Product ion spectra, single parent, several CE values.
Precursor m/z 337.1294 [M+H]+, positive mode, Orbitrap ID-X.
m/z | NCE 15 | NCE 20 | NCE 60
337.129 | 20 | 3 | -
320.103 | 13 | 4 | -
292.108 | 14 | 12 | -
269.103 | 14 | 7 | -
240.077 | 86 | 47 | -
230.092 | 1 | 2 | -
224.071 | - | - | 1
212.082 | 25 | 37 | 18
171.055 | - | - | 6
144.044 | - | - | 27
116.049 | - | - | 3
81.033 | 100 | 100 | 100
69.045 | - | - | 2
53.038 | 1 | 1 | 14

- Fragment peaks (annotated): 320.103 C18H14N3O3+, 269.103 C14H13N4O2+, 240.077 C13H10N3O2+, 212.082 C12H10N3O+, 81.033 C5H5O+, 53.038 C4H5+
- Deduce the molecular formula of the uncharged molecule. C18H16N4O3
- Please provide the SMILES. Cc1nnc(-c2cc3ccccc3n2CC(=O)NCc2ccco2)o1
